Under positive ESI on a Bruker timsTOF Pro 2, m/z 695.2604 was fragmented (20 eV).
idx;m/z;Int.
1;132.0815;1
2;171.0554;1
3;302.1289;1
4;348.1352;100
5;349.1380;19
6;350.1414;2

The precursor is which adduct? [2M+H]+. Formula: C20H17N3O3. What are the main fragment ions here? 348.1352 C20H18N3O3+. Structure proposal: O=C(O)C1Cc2ccccc2CN1C(=O)c1cccc(-n2cccn2)c1. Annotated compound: 2-[3-(1H-pyrazol-1-yl)benzoyl]-1,2,3,4-tetrahydroisoquinoline-3-carboxylic acid.
